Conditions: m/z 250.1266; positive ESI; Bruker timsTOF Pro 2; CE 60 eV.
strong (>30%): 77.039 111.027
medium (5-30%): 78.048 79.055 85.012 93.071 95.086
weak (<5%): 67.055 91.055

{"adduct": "[M+H-H2O]+", "neutral_mass": "267.1293", "formula": "C14H21NO2S", "precursor_ion": "C14H20NOS+", "groups": "amide; alcohol; thiophene", "smiles": "CC(C(=O)NCC1(O)CCCCC1)c1cccs1"}
